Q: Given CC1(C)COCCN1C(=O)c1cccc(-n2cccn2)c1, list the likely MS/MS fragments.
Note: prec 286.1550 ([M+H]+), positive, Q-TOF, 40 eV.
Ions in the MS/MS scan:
strong (>30%): 143.0608 [C9H7N2+] 171.0559 [C10H7N2O+]
medium (5-30%): 116.0498 [C8H6N+] 142.0532 [C9H6N2+] 170.0718 [C10H8N3+] 214.0983 [C12H12N3O+]
CCS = 168.7
